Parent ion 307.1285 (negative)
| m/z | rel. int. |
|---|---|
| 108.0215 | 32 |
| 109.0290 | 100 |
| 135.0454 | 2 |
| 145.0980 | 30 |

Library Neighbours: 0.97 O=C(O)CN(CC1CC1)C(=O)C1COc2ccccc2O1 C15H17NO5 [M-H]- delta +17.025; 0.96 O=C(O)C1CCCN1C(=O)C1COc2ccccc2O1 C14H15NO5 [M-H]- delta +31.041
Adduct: [M-H]-
Neutral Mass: 308.1372
Formula: C15H20N2O5
Fragments: 145.0980 C6H13N2O2-; 109.0290 C6H5O2-; 108.0215 C6H4O2-
Smiles: CN(C)CCN(CC(=O)O)C(=O)C1COc2ccccc2O1
Instrument: Bruker timsTOF Pro 2
Collision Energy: 40 eV
Ccs: 188.9
